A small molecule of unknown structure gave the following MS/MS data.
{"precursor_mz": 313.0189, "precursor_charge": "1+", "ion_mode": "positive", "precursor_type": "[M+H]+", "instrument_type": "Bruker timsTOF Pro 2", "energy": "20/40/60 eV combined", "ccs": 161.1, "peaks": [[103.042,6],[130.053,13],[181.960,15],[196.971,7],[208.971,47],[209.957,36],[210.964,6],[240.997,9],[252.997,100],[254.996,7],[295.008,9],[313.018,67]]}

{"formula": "C12H13BrN2O3", "smiles": "COCC(=O)Nc1cc(Br)ccc1C1=NCCO1", "name": "N-[5-bromo-2-(4,5-dihydro-1,3-oxazol-2-yl)phenyl]-2-methoxyacetamide"}
